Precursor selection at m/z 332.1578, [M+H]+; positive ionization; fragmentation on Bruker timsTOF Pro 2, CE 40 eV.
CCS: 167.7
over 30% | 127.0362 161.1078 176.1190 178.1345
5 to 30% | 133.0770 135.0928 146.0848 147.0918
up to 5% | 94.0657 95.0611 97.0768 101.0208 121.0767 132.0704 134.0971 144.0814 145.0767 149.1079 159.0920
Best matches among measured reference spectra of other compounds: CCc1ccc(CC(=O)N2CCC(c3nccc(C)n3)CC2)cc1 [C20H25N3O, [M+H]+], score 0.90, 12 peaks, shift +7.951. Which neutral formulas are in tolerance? C10H26N3O7P (-0.9 ppm), C13H25N5OS2 (+1.4 ppm), C18H19F2N3O (+2.7 ppm), C14H28Cl2FNO2 (+7.3 ppm); 41 CHNOPSFCl formulas within 10 ppm. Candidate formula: C18H19F2N3O. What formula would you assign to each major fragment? 161.1078 C10H13N2+; 147.0918 C9H11N2+; 127.0362 C7H5F2+. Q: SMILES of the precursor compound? Cc1ccnc(C2CCN(C(=O)Cc3ccc(F)c(F)c3)CC2)n1.
